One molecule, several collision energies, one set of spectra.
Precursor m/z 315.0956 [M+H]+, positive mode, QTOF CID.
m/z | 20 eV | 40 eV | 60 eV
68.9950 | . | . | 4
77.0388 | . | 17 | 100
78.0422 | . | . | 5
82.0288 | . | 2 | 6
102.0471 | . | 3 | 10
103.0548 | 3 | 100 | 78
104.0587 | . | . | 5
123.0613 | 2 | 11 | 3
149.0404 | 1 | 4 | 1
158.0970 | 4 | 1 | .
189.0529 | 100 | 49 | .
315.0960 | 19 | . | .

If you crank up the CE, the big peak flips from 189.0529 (C9H8F3O+) to 77.0388 (C6H5+).
Question: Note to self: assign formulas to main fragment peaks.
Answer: 189.0529 C9H8F3O+; 103.0548 C8H7+; 77.0388 C6H5+
Question: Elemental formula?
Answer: C14H13F3N2O3
Question: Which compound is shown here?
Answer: 3-methyl-N-{2-[4-(trifluoromethoxy)phenyl]ethyl}-1,2-oxazole-5-carboxamide
Question: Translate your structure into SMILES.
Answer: Cc1cc(C(=O)NCCc2ccc(OC(F)(F)F)cc2)on1
